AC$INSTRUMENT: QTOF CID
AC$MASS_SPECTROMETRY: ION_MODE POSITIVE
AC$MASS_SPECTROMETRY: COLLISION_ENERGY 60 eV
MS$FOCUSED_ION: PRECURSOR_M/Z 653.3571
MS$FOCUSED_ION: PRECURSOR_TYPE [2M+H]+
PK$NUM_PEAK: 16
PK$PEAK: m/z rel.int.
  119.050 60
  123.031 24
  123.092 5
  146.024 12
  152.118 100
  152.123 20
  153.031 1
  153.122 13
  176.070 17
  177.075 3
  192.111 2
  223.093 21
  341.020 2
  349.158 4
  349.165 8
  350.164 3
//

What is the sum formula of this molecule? C18H22N4O2
Can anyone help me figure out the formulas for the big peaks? 176.070 C10H10NO2+, 152.118 C8H14N3+, 123.092 C7H11N2+, 119.050 C8H7O+
How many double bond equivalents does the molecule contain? 10
Substructures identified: amide, benzene ring, piperidine, pyrazole
Report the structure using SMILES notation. Cc1ccccc1C(=O)NCC(=O)N1CCCC(c2ccn[nH]2)C1
